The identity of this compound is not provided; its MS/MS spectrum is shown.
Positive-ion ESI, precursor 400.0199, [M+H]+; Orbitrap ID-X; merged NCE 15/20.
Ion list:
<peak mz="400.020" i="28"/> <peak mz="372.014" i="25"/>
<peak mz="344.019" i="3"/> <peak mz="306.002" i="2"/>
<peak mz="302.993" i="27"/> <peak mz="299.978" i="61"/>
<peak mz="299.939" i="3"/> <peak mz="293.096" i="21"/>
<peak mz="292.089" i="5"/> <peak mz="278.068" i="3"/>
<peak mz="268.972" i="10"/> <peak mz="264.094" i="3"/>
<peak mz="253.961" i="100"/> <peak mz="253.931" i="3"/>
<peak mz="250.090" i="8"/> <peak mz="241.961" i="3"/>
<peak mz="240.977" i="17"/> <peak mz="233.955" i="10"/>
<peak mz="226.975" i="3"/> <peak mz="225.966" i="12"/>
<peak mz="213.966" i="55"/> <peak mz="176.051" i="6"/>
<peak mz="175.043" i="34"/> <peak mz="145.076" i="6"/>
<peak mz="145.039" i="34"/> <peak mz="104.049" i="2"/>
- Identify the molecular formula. C17H11BrFN5O
- In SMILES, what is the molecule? Cc1c(-c2nc(-c3ccccc3)no2)nnn1-c1ccc(Br)cc1F
